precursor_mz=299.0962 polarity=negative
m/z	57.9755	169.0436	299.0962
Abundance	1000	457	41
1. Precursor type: [M-H]-
2. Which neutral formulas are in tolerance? C10H16F4N4S (+1.0 ppm), C16H17N2O2P (+2.4 ppm), C15H16N4OS (-3.4 ppm), C9H15F3N4O4 (-3.5 ppm); 21 CHNOPSFCl formulas within 5 ppm
3. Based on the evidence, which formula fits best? C15H16N4OS
4. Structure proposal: CCCc1cc(=O)nc(SCc2nc3ccccc3[nH]2)[nH]1
5. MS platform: Orbitrap ID-X, MSn scans merged into one pseudo-MS2
6. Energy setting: merged NCE 20/30/40/60
